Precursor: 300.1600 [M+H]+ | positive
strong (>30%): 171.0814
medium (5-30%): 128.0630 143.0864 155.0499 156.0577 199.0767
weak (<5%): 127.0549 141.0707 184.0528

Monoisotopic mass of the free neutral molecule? 299.1521
Molecular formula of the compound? C18H21NO3
Which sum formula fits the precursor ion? C18H22NO3+
Exercise: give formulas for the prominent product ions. 199.0767 C13H11O2+; 171.0814 C12H11O+; 156.0577 C11H8O+; 155.0499 C11H7O+; 143.0864 C11H11+; 141.0707 C11H9+; 128.0630 C10H8+
Which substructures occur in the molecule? ester; methoxy; secondary amine; benzene ring
Output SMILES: COC(=O)C(NC1CCOCC1)c1ccc2ccccc2c1
Instrument: Bruker timsTOF Pro 2
Collision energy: 40 eV
Collision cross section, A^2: 174.5
